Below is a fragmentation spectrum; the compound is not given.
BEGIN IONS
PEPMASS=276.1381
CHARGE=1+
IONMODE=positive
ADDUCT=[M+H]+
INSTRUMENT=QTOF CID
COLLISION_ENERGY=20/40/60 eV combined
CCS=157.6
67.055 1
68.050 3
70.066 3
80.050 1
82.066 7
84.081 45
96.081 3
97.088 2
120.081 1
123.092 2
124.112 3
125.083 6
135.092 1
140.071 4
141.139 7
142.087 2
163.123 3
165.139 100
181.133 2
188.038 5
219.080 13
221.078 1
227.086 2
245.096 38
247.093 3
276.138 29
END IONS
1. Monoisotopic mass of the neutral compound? 275.1304
2. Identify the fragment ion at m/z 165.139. C10H17N2+
3. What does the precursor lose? CH5N (methylamine) to 245.096
4. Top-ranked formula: C11H21N3O3S
5. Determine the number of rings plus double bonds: 3
6. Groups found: amide, secondary amine, sulfonamide, pyrrolidine
7. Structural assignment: CNS(=O)(=O)CC(=O)N(CC1CCCN1)C1CC1
